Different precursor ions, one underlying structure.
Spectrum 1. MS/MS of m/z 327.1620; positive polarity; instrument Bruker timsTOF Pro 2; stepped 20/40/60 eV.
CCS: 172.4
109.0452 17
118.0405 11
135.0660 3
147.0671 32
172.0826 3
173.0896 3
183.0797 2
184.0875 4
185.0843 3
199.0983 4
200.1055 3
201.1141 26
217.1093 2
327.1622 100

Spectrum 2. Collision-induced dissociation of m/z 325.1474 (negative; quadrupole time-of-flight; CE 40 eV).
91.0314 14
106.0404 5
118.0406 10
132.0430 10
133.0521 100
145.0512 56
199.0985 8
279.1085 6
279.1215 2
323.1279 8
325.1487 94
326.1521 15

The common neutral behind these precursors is 326.1547 from 327.1620 as [M+H]+, 326.1547 from 325.1474 as [M-H]-.
- Candidate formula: C18H19FN4O
- Can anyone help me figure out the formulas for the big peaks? from the [M-H]- precursor, 199.0985 C11H11N4-; 145.0512 C7H5N4-; 133.0521 C6H5N4-; 118.0406 C6H4N3-
- Resolved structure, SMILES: OCC1(Cc2ccc(F)cc2)CCN(c2ncnc3[nH]ccc23)C1
- Exam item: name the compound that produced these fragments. {3-[(4-fluorophenyl)methyl]-1-{7H-pyrrolo[2,3-d]pyrimidin-4-yl}pyrrolidin-3-yl}methanol
